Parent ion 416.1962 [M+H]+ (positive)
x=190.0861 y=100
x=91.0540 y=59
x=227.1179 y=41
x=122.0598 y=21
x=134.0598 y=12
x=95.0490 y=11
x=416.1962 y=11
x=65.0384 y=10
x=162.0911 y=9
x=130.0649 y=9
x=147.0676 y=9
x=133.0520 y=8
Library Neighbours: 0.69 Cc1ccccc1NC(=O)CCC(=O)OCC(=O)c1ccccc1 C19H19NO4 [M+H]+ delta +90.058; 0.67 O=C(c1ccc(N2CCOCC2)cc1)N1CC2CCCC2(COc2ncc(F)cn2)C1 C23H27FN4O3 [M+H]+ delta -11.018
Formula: C25H25N3O3
Precursor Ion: C25H26N3O3+
Fragments: 227.1179 C14H15N2O+, 190.0861 C11H12NO2+, 134.0598 C8H8NO+, 122.0598 C7H8NO+, 91.0540 C7H7+
Smiles: COc1ccc(N2CC(NC(=O)N(Cc3ccccc3)c3ccccc3)CC2=O)cc1
Instrument: Orbitrap ID-X, MSn scans merged into one pseudo-MS2
Collision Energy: merged NCE 20/30/40/60
